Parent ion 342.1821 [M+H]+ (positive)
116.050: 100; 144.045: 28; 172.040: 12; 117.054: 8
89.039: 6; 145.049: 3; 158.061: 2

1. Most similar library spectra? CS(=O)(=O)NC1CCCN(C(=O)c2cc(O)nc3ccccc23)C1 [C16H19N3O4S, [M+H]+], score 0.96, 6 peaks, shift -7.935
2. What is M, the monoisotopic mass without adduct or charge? 341.1739
3. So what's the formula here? C19H23N3O3
4. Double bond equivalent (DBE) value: 10
5. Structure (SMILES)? CC(C)C(=O)NC1CCCN(C(=O)c2cc(O)nc3ccccc23)C1
6. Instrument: Bruker timsTOF Pro 2
7. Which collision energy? 60 eV
8. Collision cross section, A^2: 178.7
